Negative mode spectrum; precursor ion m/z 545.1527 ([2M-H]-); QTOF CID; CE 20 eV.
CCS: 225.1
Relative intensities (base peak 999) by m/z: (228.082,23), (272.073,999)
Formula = C15H12FNO3
Fragments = 272.073 C15H11FNO3-
